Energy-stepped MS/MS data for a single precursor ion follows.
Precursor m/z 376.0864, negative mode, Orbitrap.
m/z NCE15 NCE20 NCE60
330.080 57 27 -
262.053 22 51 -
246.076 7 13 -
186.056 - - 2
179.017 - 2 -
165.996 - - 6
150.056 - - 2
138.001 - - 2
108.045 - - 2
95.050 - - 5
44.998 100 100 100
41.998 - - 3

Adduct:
[M+HCOO]-
Top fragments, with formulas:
330.080 C17H16NO4S-, 262.053 C13H12NO3S-, 246.076 C13H12NO4-
What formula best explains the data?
C17H17NO4S
Any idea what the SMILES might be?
Cc1cc(C(=O)NCC(O)(c2ccsc2)c2ccco2)c(C)o1
